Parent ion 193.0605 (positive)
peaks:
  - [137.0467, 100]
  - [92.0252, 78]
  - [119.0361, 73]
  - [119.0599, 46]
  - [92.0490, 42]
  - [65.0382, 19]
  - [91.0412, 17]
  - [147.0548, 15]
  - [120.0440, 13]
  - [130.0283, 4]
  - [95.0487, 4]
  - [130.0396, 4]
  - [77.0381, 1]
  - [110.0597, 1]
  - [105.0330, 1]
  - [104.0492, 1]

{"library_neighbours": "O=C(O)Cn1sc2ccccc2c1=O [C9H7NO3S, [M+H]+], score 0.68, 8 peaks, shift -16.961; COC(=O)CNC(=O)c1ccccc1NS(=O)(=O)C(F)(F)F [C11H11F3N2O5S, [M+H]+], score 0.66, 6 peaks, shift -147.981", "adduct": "[M+H]+", "neutral_mass": "192.0535", "formula": "C9H8N2O3", "rdbe": "7", "groups": "carboxylic acid, benzene ring, pyrazole", "smiles": "O=C(O)Cn1[nH]c2ccccc2c1=O", "instrument": "Orbitrap ID-X", "collision_energy": "NCE 60%"}
